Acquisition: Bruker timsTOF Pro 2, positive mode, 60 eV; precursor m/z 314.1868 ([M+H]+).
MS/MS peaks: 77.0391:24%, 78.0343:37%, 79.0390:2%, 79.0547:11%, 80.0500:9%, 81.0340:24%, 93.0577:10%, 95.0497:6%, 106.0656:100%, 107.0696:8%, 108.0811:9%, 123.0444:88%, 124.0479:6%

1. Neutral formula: C18H23N3O2
2. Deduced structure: Cc1cc(C(=O)N2CCN(C(C)c3cccnc3)CC2)c(C)o1
